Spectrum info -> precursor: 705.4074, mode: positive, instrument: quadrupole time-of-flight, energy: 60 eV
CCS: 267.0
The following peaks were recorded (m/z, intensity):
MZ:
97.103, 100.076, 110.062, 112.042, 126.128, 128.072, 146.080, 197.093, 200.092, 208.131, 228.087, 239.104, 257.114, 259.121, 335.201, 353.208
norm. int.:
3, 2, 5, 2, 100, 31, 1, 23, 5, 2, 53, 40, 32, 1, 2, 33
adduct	[2M+H]+
formula	C18H28N2O5
rdbe	6
smiles	CC1CCC(N2CC(C(=O)N3CCOC(CC(=O)O)C3)CC2=O)CC1
